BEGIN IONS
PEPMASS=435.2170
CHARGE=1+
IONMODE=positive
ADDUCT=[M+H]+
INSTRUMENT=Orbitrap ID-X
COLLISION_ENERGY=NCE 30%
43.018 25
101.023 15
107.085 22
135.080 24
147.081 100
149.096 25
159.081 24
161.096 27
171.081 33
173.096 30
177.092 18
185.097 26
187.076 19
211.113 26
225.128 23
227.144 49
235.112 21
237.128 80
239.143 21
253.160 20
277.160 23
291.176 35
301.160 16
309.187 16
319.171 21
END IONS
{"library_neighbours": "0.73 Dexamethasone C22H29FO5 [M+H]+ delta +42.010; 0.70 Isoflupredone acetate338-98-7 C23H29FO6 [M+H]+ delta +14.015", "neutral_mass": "434.2105", "candidate_formulas": "C24H31FO6 (-1.7 ppm), C16H33ClF2N4O5 (-2.4 ppm), C20H27FN6O4 (+4.5 ppm); 76 CHNOPSFCl formulas within 5 ppm", "formula": "C24H31FO6", "precursor_ion": "C24H32FO6+", "class": "Steroids and steroid derivatives / Pregnane steroids", "smiles": "CC12C=CC(=O)C=C1CCC1C3CC(C)C(O)(C(=O)COC(C)=O)C3(C)CC(O)C12F", "name": "Dexamethasone acetate"}
